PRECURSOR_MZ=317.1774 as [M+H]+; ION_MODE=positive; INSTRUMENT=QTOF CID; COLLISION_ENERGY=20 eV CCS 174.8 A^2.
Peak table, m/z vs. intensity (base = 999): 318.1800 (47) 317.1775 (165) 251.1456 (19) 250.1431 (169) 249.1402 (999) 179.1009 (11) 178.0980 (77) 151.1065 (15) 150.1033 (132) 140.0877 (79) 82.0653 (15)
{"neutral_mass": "316.1699", "precursor_ion": "C17H22FN4O+", "fragments": "249.1402 C14H18FN2O+, 178.0980 C9H12N3O+, 140.0877 C8H11FN+", "formula": "C17H21FN4O", "rdbe": "9", "groups": "amide; tertiary amine; benzene ring; pyrrolidine; imidazole; aryl fluoride", "smiles": "c1(F)ccccc1CN(C)C(=O)CN1CCCC1c1ncc[nH]1", "name": "N-[(2-fluorophenyl)methyl]-2-[2-(1H-imidazol-2-yl)pyrrolidin-1-yl]-N-methylacetamide"}
